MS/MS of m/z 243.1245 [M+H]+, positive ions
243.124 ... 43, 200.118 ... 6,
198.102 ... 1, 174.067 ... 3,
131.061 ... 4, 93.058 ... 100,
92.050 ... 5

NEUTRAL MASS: 242.1168
FORMULA: C13H14N4O
PRECURSOR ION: C13H15N4O+
SMILES: C(C)Cc1nc(C#N)c(NCc2cccnc2)o1
INSTRUMENT: Bruker timsTOF Pro 2
COLLISION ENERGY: 20 eV
CCS: 161.4
